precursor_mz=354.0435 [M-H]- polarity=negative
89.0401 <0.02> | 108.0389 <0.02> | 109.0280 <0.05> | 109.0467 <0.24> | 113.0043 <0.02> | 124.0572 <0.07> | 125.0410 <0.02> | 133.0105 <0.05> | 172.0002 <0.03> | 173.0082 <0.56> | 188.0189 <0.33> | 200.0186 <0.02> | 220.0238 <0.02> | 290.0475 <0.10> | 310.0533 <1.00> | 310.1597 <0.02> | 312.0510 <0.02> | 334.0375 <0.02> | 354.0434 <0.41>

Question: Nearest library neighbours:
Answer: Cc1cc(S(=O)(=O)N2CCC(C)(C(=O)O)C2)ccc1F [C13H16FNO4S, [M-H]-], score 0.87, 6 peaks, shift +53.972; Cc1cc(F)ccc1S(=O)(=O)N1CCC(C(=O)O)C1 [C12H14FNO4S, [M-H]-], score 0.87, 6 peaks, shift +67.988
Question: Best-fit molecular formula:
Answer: C13H13F4NO4S
Question: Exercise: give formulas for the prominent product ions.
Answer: 310.0533 C12H12F4NO2S-; 188.0189 C7H7FNO2S-; 173.0082 C7H6FO2S-
Question: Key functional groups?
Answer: carboxylic acid; sulfonamide; benzene ring; pyrrolidine; trifluoromethyl; aryl fluoride
Question: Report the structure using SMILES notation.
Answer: Cc1cc(F)cc(S(=O)(=O)N2CC(C(=O)O)C(C(F)(F)F)C2)c1
Question: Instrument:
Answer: Bruker timsTOF Pro 2
Question: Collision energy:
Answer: 20/40/60 eV combined
Question: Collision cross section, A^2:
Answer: 163.6
